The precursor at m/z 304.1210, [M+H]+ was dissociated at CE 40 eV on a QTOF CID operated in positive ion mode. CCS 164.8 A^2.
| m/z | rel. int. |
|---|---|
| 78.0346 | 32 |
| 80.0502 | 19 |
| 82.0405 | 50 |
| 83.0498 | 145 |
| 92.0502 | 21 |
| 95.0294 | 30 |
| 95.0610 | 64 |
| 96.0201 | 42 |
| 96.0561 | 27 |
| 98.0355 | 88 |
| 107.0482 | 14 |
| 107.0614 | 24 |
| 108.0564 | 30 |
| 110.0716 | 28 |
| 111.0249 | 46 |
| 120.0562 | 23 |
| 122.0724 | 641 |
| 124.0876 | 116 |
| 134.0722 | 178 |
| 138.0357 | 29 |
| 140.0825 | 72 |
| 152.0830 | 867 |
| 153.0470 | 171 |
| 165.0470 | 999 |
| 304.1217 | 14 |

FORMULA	C14H14FN5O2
SMILES	Fc1ccc2oc(NCC3CCOC3c3ncn[nH]3)nc2c1
